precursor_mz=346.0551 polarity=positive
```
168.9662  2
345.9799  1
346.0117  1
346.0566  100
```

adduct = [M+H]+
neutral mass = 345.0477
formula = C16H16BrN3O
smiles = Cc1nc(C)c2c(n1)N(Cc1ccc(Br)cc1)C(=O)CC2
instrument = Orbitrap ID-X
collision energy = 20% (normalized)
